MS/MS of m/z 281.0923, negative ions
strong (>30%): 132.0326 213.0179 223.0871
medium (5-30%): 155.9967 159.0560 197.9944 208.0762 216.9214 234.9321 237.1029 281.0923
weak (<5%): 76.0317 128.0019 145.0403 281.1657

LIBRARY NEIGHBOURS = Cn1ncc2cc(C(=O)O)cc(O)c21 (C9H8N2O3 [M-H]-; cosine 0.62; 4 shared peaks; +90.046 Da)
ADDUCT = [M-H]-
NEUTRAL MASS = 282.1004
FORMULA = C16H14N2O3
CLASS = Benzopyrazoles / Indazoles
NAME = bendazac
SMILES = O=C(O)COc1nn(Cc2ccccc2)c2ccccc12
INSTRUMENT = Orbitrap ID-X, MSn scans merged into one pseudo-MS2
COLLISION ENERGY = stepped or merged NCE 15/20/40/60
